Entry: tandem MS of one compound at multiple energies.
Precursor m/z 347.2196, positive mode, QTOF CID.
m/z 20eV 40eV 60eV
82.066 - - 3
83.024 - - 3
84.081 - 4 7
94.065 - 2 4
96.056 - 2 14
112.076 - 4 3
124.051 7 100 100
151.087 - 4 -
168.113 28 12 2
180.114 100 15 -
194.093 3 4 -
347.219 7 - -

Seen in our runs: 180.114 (C9H14N3O+) tops the low-energy scan, 124.051 (C5H6N3O+) tops the high-energy scan.
What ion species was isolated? [M+H]+. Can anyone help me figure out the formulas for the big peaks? 180.114 C9H14N3O+, 168.113 C8H14N3O+, 124.051 C5H6N3O+, 96.056 C4H6N3+. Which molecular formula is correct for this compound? C17H26N6O2. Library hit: N-[1-(butan-2-yl)-5-methyl-1H-pyrazol-3-yl]-4-(3-methyl-1,2,4-oxadiazol-5-yl)piperidine-1-carboxamide. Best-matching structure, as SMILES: CCC(C)n1nc(NC(=O)N2CCC(c3nc(C)no3)CC2)cc1C.
